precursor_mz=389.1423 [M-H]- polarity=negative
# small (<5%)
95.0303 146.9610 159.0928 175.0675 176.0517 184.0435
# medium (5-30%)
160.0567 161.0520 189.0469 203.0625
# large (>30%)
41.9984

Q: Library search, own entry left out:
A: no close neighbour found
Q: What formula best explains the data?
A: C22H19FN4O2
Q: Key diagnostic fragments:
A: 41.9984 = cyanate
Q: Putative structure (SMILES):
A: O=C(Cn1cnc(-c2ccc(F)cc2)cc1=O)NCCc1c[nH]c2ccccc12
Q: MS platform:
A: Orbitrap ID-X
Q: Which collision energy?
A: 60% (normalized)
